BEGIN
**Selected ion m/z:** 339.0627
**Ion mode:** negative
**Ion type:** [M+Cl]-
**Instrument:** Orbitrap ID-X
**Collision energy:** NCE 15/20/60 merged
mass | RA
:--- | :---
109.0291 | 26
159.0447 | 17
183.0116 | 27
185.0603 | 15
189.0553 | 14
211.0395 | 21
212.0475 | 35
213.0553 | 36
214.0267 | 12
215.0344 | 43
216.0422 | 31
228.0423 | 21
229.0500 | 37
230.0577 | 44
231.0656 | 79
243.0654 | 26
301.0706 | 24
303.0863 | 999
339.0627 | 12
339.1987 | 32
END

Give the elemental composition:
C16H16O6
Assigned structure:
Oc1cc2c(cc1O)-c1ccc(O)cc1OCC(O)(CO)C2
Structure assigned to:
(R)-7-(Hydroxymethyl)-7,8-dihydro-6H-dibenzo[b,d]oxocine-3,7,10,11-tetraol
